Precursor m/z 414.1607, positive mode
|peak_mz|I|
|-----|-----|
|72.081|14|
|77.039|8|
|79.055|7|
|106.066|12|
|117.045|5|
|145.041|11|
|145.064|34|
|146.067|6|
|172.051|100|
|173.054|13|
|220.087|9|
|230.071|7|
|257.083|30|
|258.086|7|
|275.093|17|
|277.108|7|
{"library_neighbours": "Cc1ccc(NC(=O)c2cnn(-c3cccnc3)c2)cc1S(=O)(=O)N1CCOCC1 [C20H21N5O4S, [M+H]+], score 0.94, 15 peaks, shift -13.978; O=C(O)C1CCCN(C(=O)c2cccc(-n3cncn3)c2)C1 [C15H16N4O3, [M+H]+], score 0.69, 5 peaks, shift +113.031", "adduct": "[M+H]+", "candidate_formulas": "C11H28N9O2PS2 (-2.6 ppm), C14H22F3N5O6 (+2.9 ppm), C20H23N5O3S (+3.1 ppm); 138 CHNOPSFCl formulas within 10 ppm", "formula": "C20H23N5O3S", "rdbe": "12", "smiles": "CCN(CC)S(=O)(=O)c1cc(NC(=O)c2cnn(-c3cccnc3)c2)ccc1C", "instrument": "Bruker timsTOF Pro 2", "collision_energy": "60 eV", "ccs": "194.7"}
